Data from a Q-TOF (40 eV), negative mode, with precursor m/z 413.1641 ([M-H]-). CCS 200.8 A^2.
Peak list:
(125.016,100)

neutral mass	414.1710
formula	C23H27ClN2O3
fragments	125.016 C7H6Cl-
smiles	O=C(NC(Cc1ccccc1Cl)c1ccccc1)N1CCOC2(CCOCC2)C1
